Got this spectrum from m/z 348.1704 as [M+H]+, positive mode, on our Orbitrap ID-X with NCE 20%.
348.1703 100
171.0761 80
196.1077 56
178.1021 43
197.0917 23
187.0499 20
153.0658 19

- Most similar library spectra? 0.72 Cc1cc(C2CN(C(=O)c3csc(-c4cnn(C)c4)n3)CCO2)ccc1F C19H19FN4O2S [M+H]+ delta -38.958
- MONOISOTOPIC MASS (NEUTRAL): 347.1645
- Candidate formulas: C12H23FN7O2P (-1.0 ppm), C16H24F3N3S (-3.4 ppm), C18H22FN3O3 (-4.0 ppm); 23 CHNOPSFCl formulas within 5 ppm
- Provide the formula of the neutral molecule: C18H22FN3O3
- Main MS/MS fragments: 197.0917 C9H13N2O3+; 196.1077 C9H14N3O2+; 187.0499 C10H7N2O2+; 178.1021 C11H13FN+; 153.0658 C7H9N2O2+
- Identify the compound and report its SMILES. COCCn1ccc(C(=O)N2CCOC(c3cccc(F)c3)C2C)n1
